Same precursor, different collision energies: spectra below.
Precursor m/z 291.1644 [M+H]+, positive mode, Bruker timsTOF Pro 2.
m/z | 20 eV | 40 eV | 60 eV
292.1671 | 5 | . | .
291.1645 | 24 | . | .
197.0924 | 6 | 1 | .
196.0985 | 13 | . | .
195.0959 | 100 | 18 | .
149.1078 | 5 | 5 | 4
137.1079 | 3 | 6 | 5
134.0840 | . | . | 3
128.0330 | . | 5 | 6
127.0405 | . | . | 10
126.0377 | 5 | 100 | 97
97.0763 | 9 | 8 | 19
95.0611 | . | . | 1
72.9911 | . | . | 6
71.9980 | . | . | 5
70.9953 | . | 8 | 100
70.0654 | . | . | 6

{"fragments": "195.0959 C10H15N2S+; 126.0377 C6H8NS+; 97.0763 C5H9N2+", "formula": "C15H22N4S", "smiles": "CCc1nc(CN2CCCC2c2nc(C)c(C)[nH]2)cs1"}
